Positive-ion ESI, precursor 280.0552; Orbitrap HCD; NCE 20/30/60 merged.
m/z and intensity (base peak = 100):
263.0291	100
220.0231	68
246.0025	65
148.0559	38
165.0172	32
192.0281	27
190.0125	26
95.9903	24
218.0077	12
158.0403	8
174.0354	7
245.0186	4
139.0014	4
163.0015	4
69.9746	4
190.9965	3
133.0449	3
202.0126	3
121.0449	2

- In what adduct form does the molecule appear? [M+H]+
- What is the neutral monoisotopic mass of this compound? 279.0478
- Precursor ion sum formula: C12H11FN3O2S+
- Peak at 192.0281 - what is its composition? C10H7FNS+
- Neutral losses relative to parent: H3N (ammonia) to 263.0291
- Which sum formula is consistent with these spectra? C12H10FN3O2S
- Tentative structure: NC(=O)Nc1sc(-c2ccc(F)cc2)cc1C(N)=O
- State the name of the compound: TPCA-1
